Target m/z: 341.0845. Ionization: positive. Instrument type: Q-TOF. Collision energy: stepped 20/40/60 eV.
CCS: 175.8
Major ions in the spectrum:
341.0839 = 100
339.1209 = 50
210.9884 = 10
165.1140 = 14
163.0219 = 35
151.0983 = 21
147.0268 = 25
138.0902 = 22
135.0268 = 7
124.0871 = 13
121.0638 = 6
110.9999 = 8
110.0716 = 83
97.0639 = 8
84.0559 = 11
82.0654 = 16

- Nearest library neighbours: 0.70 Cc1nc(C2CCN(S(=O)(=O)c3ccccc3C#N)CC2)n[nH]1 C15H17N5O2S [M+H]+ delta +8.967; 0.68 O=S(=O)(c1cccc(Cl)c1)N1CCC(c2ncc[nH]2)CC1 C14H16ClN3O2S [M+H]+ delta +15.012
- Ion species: [M+H]+
- Possible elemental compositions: C8H12F3N8O2P (-0.2 ppm), C22H13ClN2 (+1.5 ppm), C14H17ClN4O2S (+3.4 ppm), C13H19Cl2F5 (-3.5 ppm), C11H13ClN8O3 (-7.9 ppm); 106 CHNOPSFCl formulas within 10 ppm
- Which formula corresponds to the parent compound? C14H17ClN4O2S
- Elemental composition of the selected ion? C14H18ClN4O2S+
- Propose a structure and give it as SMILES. Cc1nc(C2CCN(S(=O)(=O)c3ccc(Cl)cc3)CC2)n[nH]1
